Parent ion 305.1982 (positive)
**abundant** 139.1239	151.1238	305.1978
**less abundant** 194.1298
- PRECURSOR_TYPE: [M+H]+
- Which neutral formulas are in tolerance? C14H29N2O3P (-2.2 ppm), C16H24N4O2 (+3.3 ppm), C16H32OS2 (+4.8 ppm); 14 CHNOPSFCl formulas within 10 ppm
- Assigned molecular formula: C16H24N4O2
- Precursor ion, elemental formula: C16H25N4O2+
- Give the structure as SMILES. CCc1nn(C)c(CC)c1CNC(=O)NCc1ccoc1C
- Which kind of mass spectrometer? Bruker timsTOF Pro 2
- Energy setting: 20 eV
- CCS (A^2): 176.0
